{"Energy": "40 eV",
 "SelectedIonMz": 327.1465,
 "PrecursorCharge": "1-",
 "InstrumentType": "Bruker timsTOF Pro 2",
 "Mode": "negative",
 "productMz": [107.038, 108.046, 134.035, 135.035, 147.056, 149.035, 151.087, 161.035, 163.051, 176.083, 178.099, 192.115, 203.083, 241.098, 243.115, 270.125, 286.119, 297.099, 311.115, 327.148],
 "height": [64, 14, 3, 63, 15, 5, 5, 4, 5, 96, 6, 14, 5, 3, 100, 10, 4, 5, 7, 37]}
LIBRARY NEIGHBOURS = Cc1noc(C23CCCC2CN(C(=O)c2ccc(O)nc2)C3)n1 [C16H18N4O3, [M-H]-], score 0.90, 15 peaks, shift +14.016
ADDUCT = [M-H]-
CANDIDATE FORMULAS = C17H20N4O3 (+0.7 ppm), C13H28O7S (-5.5 ppm), C9H25ClN8OS (-6.9 ppm), C14H24N4O3S (-9.6 ppm); 45 CHNOPSFCl formulas within 10 ppm
FORMULA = C17H20N4O3
PRECURSOR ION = C17H19N4O3-
RDBE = 10
SMILES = Cc1noc(C23CCCC2CN(C(=O)c2ccc(O)nc2C)C3)n1
